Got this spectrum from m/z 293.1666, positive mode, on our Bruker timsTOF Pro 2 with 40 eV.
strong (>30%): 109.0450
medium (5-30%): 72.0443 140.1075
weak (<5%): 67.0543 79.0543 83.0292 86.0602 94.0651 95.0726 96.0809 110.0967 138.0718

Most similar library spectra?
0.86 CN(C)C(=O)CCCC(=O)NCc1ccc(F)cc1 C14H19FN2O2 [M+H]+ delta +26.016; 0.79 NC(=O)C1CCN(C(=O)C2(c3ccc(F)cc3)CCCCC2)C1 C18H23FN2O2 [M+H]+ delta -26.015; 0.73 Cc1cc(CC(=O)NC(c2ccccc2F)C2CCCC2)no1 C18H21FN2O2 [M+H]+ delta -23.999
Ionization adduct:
[M+H]+
Possible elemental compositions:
C13H22F2N2O3 (-1.8 ppm), C16H21FN2O2 (+2.1 ppm), C19H20N2O (+6.0 ppm), C11H21F5N2O (+6.6 ppm); 14 CHNOPSFCl formulas within 10 ppm
Assigned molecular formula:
C16H21FN2O2
Telltale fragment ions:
109.0450 = fluorobenzyl
What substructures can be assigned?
amide, tertiary amine, benzene ring, morpholine, aryl fluoride
What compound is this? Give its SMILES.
O=C(CN1CCOC(C2CC2)C1)NCc1ccccc1F
